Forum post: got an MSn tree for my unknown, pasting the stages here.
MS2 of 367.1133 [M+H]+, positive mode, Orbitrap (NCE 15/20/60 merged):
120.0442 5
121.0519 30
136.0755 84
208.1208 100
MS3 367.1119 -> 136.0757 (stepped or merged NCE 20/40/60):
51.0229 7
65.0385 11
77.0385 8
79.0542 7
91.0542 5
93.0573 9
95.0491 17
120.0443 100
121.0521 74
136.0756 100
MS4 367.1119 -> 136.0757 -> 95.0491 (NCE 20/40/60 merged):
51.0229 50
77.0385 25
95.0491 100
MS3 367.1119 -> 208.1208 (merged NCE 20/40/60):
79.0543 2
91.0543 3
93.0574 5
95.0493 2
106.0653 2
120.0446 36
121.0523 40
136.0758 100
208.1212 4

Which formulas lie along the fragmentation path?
C17H20FN2O4S+ -(C9H10FNO3S)-> C8H10NO+ -(C2H3N)-> C6H7O+
C17H20FN2O4S+ -(C6H4FO2S)-> C11H16N2O2+
Chemical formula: C17H19FN2O4S
Report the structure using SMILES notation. COc1ccccc1N(CC(=O)NCC)S(=O)(=O)c1ccc(F)cc1
